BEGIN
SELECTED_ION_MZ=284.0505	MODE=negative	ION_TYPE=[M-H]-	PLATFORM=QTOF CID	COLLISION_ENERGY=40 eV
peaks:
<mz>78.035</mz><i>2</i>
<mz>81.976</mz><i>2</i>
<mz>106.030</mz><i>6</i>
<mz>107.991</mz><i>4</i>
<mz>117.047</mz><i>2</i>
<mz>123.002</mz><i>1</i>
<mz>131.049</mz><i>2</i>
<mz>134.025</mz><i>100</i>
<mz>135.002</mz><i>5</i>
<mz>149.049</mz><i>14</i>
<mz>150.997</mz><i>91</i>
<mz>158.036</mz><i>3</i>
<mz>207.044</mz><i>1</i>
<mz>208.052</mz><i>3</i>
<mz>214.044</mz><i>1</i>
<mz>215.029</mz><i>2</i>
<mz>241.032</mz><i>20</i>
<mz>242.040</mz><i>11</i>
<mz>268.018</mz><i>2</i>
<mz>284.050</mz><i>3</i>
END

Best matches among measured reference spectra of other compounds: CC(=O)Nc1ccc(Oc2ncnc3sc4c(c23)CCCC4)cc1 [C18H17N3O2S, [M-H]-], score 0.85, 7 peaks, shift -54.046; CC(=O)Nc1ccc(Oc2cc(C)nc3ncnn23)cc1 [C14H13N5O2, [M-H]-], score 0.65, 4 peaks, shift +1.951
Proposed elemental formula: C14H11N3O2S
Write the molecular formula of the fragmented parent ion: C14H10N3O2S-
So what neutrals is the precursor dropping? C2H2O (ketene) to 242.040
What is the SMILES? CC(=O)Nc1ccc(Oc2ncnc3ccsc23)cc1
